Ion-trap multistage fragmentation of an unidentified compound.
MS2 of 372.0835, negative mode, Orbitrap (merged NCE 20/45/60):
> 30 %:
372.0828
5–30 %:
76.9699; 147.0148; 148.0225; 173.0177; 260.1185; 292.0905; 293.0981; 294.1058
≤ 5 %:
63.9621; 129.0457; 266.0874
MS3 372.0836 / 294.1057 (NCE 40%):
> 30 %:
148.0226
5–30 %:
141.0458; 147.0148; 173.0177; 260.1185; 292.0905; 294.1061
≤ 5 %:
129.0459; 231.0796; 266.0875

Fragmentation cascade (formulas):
C18H18N3O2S2-, minus CH2O2S gives C17H16N3S-
{"adduct": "[M-H]-", "formula": "C18H19N3O2S2", "smiles": "c1(CCC)cc(-c2nc(-c3ccc(NS(C)(=O)=O)cc3)cs2)ccn1"}
